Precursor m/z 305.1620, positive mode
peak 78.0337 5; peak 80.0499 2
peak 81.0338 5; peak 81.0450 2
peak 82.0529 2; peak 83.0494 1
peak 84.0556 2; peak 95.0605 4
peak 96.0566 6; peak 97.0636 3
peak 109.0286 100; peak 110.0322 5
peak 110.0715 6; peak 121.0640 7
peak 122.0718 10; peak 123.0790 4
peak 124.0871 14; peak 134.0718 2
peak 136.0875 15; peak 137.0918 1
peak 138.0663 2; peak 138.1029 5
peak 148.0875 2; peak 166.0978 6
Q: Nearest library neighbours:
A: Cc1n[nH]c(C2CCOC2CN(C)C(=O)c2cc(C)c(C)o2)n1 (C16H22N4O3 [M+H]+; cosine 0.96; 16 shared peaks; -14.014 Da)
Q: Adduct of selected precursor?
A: [M+H]+
Q: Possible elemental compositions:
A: C15H20N4O3 (+3.9 ppm), C12H24ClF3N2O (+5.9 ppm), C20H20N2O (-9.3 ppm); 22 CHNOPSFCl formulas within 10 ppm
Q: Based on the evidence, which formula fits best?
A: C15H20N4O3
Q: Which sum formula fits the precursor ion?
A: C15H21N4O3+
Q: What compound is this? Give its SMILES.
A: Cc1n[nH]c(C2CCOC2CN(C)C(=O)c2occc2C)n1
Q: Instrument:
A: Bruker timsTOF Pro 2
Q: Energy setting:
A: 60 eV
Q: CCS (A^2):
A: 170.8
